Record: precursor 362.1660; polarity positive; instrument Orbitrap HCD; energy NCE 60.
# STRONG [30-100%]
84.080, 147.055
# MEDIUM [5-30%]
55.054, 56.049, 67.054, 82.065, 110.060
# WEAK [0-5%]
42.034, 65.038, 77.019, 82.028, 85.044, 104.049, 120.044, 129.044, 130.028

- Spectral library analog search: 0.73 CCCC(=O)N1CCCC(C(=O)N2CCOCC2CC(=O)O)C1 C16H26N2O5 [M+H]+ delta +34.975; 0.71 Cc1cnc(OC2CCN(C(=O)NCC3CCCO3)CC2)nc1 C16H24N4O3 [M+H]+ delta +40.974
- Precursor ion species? [M+H]+
- Candidate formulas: C12H27NO11 (+0.9 ppm), C15H17F2N9 (+3.4 ppm), C19H21F2N3O2 (-4.0 ppm); 34 CHNOPSFCl formulas within 5 ppm
- Deduce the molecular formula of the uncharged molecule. C19H21F2N3O2
- Write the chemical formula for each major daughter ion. 147.055 C8H7N2O+; 84.080 C5H10N+; 56.049 C3H6N+
- Molecular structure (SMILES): C1(F)(F)CC(CC(=O)N2CCC(n3cnc4ccccc4c3=O)CC2)C1
